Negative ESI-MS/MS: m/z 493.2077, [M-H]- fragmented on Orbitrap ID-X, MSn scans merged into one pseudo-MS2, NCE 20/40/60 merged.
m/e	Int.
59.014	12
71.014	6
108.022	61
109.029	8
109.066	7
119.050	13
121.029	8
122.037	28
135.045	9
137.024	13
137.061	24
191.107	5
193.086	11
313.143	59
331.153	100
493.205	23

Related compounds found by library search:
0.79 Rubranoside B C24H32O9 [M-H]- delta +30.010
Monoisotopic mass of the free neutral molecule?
494.2152
Which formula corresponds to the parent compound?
C25H34O10
Q: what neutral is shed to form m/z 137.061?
C17H24O8
Ontology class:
Diarylheptanoids / Linear diarylheptanoids
Compound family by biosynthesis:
Shikimates and Phenylpropanoids; Diarylheptanoids
SMILES:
C1(O)C(CO)OC(OC(CCCCc2ccc(O)c(O)c2)CCc2ccc(O)c(O)c2)C(O)C1O
Exam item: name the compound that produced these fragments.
Rubranoside A
List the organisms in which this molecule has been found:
Alnus hirsuta, Alnus firma, Alnus rubra, among others
